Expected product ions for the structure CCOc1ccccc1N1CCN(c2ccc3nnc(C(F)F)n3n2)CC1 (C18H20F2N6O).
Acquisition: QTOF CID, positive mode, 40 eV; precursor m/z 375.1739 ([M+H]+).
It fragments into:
375.175;39 = C18H21F2N6O+
238.091;45 = C10H10F2N5+
212.075;71 = C8H8F2N5+
192.069;27
164.108;59 = C10H14NO+
162.093;11 = C10H12NO+
148.077;38 = C9H10NO+
136.077;100 = C8H10NO+
135.068;51
134.061;44 = C8H8NO+
120.045;56 = C7H6NO+
118.066;46
106.066;18
92.050;12
91.055;15
Ion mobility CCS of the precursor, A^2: 187.8
